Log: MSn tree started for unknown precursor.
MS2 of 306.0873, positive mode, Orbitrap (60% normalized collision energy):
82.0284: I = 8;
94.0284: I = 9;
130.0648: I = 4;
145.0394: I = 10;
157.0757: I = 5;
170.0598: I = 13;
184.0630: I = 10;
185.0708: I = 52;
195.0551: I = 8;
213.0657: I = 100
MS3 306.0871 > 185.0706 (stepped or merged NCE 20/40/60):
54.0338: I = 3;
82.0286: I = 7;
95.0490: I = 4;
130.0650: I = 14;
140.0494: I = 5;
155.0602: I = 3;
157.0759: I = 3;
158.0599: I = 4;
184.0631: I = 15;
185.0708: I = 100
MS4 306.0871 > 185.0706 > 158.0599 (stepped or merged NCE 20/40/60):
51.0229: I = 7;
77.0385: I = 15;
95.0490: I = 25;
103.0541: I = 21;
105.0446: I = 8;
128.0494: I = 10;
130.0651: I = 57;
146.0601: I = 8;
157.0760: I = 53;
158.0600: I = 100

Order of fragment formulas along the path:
C17H12N3O3+ -(C6H3NO2)-> C11H9N2O+ -(CHN)-> C10H8NO+
{"adduct": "[M+H]+", "formula": "C17H11N3O3", "smiles": "O=c1c2ccccc2nc(-c2ccco2)n1N=Cc1ccco1"}
